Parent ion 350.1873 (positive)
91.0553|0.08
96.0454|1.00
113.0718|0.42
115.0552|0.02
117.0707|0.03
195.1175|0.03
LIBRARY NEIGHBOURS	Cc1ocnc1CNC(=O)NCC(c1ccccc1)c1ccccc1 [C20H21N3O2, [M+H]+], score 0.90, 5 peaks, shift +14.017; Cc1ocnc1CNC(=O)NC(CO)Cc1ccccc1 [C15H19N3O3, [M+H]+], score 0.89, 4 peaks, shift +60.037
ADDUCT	[M+H]+
FORMULA	C21H23N3O2
PRECURSOR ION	C21H24N3O2+
FRAGMENTS	195.1175 C15H15+; 117.0707 C9H9+; 113.0718 C5H9N2O+; 96.0454 C5H6NO+; 91.0553 C7H7+
RDBE	12
GROUPS	urea, benzene ring
SMILES	Cc1ocnc1CNC(=O)NC(C)C(c1ccccc1)c1ccccc1
NAME	1-(1,1-diphenylpropan-2-yl)-3-[(5-methyl-1,3-oxazol-4-yl)methyl]urea
INSTRUMENT	Bruker timsTOF Pro 2
COLLISION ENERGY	stepped 20/40/60 eV
CCS	182.2
